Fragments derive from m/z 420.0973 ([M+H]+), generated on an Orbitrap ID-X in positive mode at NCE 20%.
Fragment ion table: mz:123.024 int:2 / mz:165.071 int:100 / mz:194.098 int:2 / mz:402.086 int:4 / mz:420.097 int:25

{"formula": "C21H23BrFNO2", "fragments": "402.086 C21H22BrFNO+; 165.071 C10H10FO+", "neutral_losses": "H2O (water) to 402.086", "rdbe": "10", "smiles": "C1CN(CCCC(=O)c2ccc(F)cc2)CCC1(O)c1ccc(Br)cc1", "name": "bromperidol"}
